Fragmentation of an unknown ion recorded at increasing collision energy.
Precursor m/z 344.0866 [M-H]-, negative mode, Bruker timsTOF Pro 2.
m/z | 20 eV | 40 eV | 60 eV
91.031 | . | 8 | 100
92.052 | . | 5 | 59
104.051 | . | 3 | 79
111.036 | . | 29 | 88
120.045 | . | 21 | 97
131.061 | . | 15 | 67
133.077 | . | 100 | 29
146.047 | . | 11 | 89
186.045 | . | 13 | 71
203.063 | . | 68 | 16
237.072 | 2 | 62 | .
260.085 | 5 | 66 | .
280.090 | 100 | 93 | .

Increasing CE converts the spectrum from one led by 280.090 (C13H12F2N3O2-) to one led by 91.031 (C5H3N2-).
- Assign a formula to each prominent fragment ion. 280.090 C13H12F2N3O2-; 133.077 C8H9N2-; 131.061 C8H7N2-; 120.045 C7H6NO-; 91.031 C5H3N2-
- Molecular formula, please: C14H14F3N3O4
- Structure, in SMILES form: CN(C(=O)c1ccc(C(=O)O)cn1)C1CCN(CC(F)(F)F)C1=O
